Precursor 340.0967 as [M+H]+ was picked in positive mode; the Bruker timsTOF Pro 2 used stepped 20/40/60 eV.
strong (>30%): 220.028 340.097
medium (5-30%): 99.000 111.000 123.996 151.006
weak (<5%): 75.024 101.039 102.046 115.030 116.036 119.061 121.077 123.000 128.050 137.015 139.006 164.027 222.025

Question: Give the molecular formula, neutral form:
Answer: C17H14ClN5O
Question: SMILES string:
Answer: Cc1nn(-c2cccc(Cl)c2)nc1C(=O)N1CCc2cnccc21
